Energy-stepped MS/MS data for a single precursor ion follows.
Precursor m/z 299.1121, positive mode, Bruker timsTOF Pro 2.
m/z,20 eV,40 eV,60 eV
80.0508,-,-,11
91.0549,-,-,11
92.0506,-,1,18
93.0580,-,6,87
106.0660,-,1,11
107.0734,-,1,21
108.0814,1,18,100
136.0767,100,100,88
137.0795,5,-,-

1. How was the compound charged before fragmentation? [M+H]+
2. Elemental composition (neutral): C13H13F3N4O
3. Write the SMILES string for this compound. Cc1cc(C)c(CNc2nccc(C(F)(F)F)n2)c(=O)[nH]1
